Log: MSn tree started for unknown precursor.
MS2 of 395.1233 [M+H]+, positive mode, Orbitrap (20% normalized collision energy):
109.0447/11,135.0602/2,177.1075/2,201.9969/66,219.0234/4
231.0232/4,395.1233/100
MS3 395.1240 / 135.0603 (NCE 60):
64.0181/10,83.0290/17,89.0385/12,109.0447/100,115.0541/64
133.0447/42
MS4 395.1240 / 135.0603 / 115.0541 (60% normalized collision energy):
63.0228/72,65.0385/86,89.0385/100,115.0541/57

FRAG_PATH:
C19H21F2N2O3S+, minus C10H13FN2O3S gives C9H8F+, minus FH gives C9H7+
FORMULA: C19H20F2N2O3S
SMILES: C1CCN(C(=O)c2ccc(F)c(S(N)(=O)=O)c2)C(Cc2ccc(F)cc2)C1
